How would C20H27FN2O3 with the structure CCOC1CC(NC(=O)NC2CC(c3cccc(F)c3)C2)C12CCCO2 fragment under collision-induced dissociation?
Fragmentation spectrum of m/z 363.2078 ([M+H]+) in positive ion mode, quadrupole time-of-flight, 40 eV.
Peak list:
77.039; 4,
79.055; 26,
80.051; 75,
81.035; 4,
81.071; 81 [C6H9+],
82.067; 65 [C5H8N+],
83.050; 3 [C5H7O+],
85.029; 9 [C4H5O2+],
85.066; 2 [C5H9O+],
91.055; 6 [C7H7+],
93.058; 9,
108.082; 76,
109.066; 100,
111.081; 13 [C7H11O+],
126.092; 46 [C7H12NO+],
127.076; 5 [C7H11O2+],
128.108; 4 [C7H14NO+],
149.077; 37 [C10H10F+],
155.107; 13 [C9H15O2+],
172.134; 5 [C9H18NO2+]
CCS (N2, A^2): 195.8
